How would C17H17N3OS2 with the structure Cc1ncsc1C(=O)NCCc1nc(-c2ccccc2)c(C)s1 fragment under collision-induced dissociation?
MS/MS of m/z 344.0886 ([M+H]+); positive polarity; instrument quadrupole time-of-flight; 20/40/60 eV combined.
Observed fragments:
115.055 / 6, 126.001 / 8 "C5H4NOS+", 134.019 / 11, 149.043 / 6, 202.069 / 100 "C12H12NS+", 344.089 / 29 "C17H18N3OS2+"
Collision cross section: 180.3
